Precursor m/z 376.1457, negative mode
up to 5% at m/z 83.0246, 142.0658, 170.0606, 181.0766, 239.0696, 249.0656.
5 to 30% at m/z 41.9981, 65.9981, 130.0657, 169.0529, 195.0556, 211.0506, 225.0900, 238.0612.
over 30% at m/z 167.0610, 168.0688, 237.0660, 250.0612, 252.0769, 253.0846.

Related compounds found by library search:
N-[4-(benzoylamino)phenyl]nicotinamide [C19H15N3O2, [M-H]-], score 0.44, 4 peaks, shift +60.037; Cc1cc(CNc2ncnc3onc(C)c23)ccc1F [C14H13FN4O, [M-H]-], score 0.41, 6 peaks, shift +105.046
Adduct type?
[M-H]-
Deduce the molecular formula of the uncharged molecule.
C22H20FN3O2
Motif-indicating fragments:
41.9981 = cyanate
What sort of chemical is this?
Carboxylic acids and derivatives / Amino acids, peptides, and analogues
Which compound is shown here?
IM-12
Canonical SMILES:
Cc1[nH]c2ccccc2c1C1=C(NCCc2ccc(F)cc2)C(=O)N(C)C1=O
Instrument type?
Orbitrap ID-X
Collision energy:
NCE 60
